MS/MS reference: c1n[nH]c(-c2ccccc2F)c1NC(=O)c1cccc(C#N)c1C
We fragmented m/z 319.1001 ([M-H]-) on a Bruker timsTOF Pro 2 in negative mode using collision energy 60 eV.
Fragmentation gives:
intense (>30%)	116.050 [C8H6N-],120.025,141.045 [C9H5N2-]
moderate (5-30%)	90.035,95.030 [C6H4F-],102.035 [C7H4N-],118.028,126.035 [C9H4N-],155.048,165.046,166.040 [C10H4N3-],183.044 [C10H5N3O-],241.078,256.088 [C17H10N3-],269.071,270.091 [C17H10N4-]
